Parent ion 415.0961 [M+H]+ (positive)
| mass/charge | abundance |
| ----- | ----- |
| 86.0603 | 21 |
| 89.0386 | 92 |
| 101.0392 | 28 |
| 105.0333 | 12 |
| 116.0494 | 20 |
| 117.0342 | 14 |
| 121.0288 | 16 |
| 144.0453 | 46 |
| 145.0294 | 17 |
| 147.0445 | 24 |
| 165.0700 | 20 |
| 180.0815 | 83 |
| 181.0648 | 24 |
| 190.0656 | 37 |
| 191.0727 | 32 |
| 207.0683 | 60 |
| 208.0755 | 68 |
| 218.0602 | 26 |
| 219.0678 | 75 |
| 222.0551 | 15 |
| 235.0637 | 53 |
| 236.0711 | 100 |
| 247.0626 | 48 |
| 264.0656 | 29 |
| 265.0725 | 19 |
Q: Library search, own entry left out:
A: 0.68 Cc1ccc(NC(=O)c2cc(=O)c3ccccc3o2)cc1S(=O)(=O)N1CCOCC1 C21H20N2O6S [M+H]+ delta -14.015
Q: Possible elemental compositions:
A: C20H18N2O6S (+0.6 ppm), C22H19ClO6 (+4.4 ppm), C18H21ClFN2O4P (-5.6 ppm), C19H11ClN10 (+7.6 ppm), C11H21F3N2O9S (-7.6 ppm); 254 CHNOPSFCl formulas within 10 ppm
Q: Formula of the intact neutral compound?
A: C20H18N2O6S
Q: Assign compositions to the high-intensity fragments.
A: 264.0656 C16H10NO3+, 236.0711 C15H10NO2+, 144.0453 C9H6NO+
Q: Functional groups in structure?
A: amide; sulfonamide; benzene ring; morpholine
Q: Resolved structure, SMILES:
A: O=C(Nc1ccc(S(=O)(=O)N2CCOCC2)cc1)c1cc(=O)c2ccccc2o1
Q: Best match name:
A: N-[4-(morpholine-4-sulfonyl)phenyl]-4-oxo-4H-chromene-2-carboxamide
Q: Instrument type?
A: Bruker timsTOF Pro 2
Q: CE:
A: 60 eV
Q: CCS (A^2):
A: 209.2
